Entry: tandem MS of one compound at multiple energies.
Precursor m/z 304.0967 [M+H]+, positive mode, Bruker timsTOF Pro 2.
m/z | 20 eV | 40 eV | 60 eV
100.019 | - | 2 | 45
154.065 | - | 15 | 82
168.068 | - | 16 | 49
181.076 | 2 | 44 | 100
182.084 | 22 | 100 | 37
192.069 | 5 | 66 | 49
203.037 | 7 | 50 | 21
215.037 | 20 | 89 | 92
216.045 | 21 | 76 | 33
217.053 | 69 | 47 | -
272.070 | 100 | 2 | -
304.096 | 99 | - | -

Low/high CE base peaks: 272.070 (C13H11ClN5+) / 181.076 (C12H9N2+).
FORMULA	C14H14ClN5O
NAME	4-chloro-2-[(3S,4S)-3-methoxy-4-(1H-1,2,3-triazol-4-yl)pyrrolidin-1-yl]benzonitrile
SMILES	COC1CN(c2cc(Cl)ccc2C#N)CC1c1c[nH]nn1
